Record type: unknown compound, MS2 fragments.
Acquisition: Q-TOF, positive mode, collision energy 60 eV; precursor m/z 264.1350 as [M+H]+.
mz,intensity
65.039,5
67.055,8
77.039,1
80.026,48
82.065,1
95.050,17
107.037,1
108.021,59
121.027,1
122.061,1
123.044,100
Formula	C13H17N3O3
Smiles	N(C(C)=O)C(C)(C)c1noc(-c2ccoc2CC)n1
